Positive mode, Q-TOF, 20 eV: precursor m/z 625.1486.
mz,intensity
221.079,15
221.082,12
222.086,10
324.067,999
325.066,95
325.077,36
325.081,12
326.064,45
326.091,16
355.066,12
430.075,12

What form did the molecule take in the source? [2M+Na]+. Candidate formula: C13H16FNO4S. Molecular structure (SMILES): C12(CCOC1)COCCN2S(=O)(=O)c1cccc(F)c1.
